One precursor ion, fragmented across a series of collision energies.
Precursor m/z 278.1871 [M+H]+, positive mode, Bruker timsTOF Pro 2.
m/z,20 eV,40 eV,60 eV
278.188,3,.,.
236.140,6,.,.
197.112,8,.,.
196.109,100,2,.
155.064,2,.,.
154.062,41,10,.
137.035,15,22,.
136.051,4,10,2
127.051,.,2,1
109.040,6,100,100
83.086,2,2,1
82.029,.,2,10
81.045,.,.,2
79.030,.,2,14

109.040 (C5H5N2O+) becomes the base peak at high energy, while 196.109 (C9H14N3O2+) holds that role at low energy.
fragments	196.109 C9H14N3O2+; 154.062 C6H8N3O2+; 137.035 C6H5N2O2+; 109.040 C5H5N2O+; 82.029 C4H4NO+; 79.030 C4H3N2+
formula	C15H23N3O2
smiles	C1CCCCC1N(C(=O)c1cncc(OC)n1)C(C)C
